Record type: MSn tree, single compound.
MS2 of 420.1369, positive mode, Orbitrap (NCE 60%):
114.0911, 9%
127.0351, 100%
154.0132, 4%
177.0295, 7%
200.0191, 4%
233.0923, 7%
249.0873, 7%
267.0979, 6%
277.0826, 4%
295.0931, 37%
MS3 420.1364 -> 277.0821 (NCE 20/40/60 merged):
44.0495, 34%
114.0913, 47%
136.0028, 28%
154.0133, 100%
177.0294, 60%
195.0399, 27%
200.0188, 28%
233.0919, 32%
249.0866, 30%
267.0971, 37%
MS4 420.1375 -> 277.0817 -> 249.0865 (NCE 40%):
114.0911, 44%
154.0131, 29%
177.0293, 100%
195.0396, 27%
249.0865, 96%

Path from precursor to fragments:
C20H20F2N3O5+ -(C7H7F2N)-> C13H13N2O5+ -(CO)-> C12H13N2O4+
What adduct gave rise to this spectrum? [M+H]+
Anyone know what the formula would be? C20H19F2N3O5
What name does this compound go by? Dolutegravir
Please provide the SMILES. CC1CCOC2Cn3cc(C(=O)NCc4ccc(F)cc4F)c(=O)c(O)c3C(=O)N12
